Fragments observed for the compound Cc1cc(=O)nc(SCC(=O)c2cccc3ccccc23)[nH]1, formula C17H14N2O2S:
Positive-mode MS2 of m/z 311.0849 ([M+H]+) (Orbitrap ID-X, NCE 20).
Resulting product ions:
DOMINANT (>30%)	311.085 [C17H15N2O2S+]; 183.023 [C7H7N2O2S+]; 155.049 [C11H7O+]; 155.028 [C6H7N2OS+]
INTERMEDIATE (5-30%)	293.075 [C17H13N2OS+]; 143.028 [C5H7N2OS+]; 141.070 [C11H9+]; 96.044
MINOR (<5%)	210.038; 169.065 [C12H9O+]
